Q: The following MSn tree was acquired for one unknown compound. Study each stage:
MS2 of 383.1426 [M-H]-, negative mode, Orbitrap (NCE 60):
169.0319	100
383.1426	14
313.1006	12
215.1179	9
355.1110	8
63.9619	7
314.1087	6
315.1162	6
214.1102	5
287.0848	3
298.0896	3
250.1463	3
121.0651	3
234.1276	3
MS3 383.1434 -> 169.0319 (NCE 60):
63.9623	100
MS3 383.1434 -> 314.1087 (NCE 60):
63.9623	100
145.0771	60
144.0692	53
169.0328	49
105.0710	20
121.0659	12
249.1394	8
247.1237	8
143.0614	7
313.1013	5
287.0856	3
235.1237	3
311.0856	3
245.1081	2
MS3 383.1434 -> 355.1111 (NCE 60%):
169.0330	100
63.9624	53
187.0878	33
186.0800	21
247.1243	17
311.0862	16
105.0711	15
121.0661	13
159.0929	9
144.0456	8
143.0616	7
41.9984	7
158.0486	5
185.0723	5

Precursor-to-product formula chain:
C21H23N2O3S- -(C13H14N2O)-> C8H9O2S-
C21H23N2O3S- -(C4H5O)-> C17H18N2O2S-
C21H23N2O3S- -(C2H4)-> C19H19N2O3S-
Formula: C21H24N2O3S
Smiles: Cc1cc(S(=O)(=O)Nc2ccc3c(c2)CCCN3C(=O)C2CC2)ccc1C
